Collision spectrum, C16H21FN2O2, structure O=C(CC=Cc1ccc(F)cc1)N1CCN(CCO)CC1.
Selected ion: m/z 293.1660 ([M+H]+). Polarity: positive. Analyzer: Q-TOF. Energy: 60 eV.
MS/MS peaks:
135.061/0.49 "C9H8F+"
133.046/0.54 "C9H6F+"
115.055/1.00
109.046/0.52 "C7H6F+"
88.077/0.10 "C4H10NO+"
84.069/0.08 "C4H8N2+"
